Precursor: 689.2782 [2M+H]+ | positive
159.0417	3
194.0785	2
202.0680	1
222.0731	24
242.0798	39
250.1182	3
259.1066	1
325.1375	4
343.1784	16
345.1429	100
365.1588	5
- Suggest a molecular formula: C16H19F3N2O3
- Report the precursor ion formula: C32H39F6N4O6+
- Name: 2-hydroxy-2-methyl-N-(5-oxo-1-{[2-(trifluoromethyl)phenyl]methyl}pyrrolidin-3-yl)propanamide
- Connectivity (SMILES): CC(C)(O)C(=O)NC1CC(=O)N(Cc2ccccc2C(F)(F)F)C1
- Which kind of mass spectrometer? Bruker timsTOF Pro 2
- Energy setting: 20/40/60 eV combined
- Collision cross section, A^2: 252.6
